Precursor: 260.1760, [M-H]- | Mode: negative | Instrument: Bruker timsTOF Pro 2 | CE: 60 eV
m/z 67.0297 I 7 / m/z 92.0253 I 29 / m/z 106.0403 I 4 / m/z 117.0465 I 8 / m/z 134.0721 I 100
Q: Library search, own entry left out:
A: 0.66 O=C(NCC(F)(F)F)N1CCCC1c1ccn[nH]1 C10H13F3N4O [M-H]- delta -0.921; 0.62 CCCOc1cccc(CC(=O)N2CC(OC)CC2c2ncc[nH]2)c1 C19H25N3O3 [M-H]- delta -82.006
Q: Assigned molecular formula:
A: C15H23N3O
Q: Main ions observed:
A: 134.0721 C7H8N3-; 117.0465 C7H5N2-; 106.0403 C5H4N3-; 92.0253 C4H2N3-
Q: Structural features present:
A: alcohol, pyrimidine
Q: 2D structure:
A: OCC1CCCCCC1Nc1ccnc(C2CC2)n1
